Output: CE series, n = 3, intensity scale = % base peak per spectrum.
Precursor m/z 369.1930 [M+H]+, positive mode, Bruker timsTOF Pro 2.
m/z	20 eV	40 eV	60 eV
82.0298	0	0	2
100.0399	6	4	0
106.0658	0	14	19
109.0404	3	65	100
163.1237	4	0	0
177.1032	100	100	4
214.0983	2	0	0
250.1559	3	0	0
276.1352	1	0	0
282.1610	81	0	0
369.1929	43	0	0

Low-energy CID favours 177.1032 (C10H13N2O+), whereas high-energy CID favours 109.0404 (C5H5N2O+).
{"formula": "C20H24N4O3", "smiles": "Cc1c(C(=O)Nc2ccc(CN3CCOC3=O)cc2)cnn1C1CCCC1"}
